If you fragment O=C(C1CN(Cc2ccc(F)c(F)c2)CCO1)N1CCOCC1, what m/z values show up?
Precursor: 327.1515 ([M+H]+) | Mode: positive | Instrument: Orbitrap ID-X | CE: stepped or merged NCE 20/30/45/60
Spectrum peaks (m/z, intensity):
[114.0546 : 4.1; 127.0351 : 100.0; 134.0398 : 13.0; 163.0663 : 3.9; 165.0909 : 5.0; 179.1064 : 4.8; 212.0878 : 11.6; 327.1512 : 91.8]
